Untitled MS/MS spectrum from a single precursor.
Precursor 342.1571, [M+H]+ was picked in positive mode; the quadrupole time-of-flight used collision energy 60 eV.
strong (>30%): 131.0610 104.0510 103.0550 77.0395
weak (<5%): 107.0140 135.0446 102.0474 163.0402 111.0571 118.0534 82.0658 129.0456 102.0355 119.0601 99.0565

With [M+H]+ as the ion type, we get M = 342.1571 - 1.0073 = 341.1498.
Neutral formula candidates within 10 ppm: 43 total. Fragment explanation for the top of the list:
C14H20FN5O4 -0.3 ppm, 100%
C15H24N3O4P -1.8 ppm, 100%
C17H19N5O3 +3.0 ppm, 100%
C12H20ClN9O +5.5 ppm, 100%
C11H20N9O2P +6.1 ppm, 100%
Coverage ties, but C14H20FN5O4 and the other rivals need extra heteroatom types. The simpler C17H19N5O3 is right (+3.0 ppm; RDBE 11).
Fragment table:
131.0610 C8H7N2+, loss of C9H13N3O3
107.0140 C6H3O2+, loss of C11H17N5O
77.0395 C6H5+, loss of C11H15N5O3; phenyl
Pieces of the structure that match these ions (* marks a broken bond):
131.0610 *Cn1ncc2ccccc21
Candidate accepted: Cn1cc(OC2COCC2NC(=O)Cn2ncc3ccccc32)cn1, C17H19N5O3.
Some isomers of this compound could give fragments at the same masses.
